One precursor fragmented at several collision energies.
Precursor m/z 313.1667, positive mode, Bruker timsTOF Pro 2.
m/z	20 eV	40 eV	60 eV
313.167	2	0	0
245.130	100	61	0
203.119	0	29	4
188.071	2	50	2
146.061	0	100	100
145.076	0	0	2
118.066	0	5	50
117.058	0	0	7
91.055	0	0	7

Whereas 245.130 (C14H17N2O2+) is the most intense fragment under gentle conditions, 146.061 (C9H8NO+) prevails under harsh ones.
Adduct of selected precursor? [M+H]+. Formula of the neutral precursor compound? C17H20N4O2. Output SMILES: CC(=O)N1CCc2cc(C(=O)NC(C)Cn3ccnc3)ccc21.
